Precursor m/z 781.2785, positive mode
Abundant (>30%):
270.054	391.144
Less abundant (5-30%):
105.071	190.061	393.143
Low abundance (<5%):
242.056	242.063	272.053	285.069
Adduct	[2M+H]+
Neutral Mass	390.1362
Formula	C18H22N4O4S
Fragments	270.054 C10H12N3O4S+; 190.061 C9H8N3O2+; 105.071 C8H9+
Smiles	Cc1ccccc1CNC(=O)Cn1cnc2c(c1=O)CCN(S(C)(=O)=O)C2
Instrument	Bruker timsTOF Pro 2
Collision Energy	stepped 20/40/60 eV
Ccs	261.2
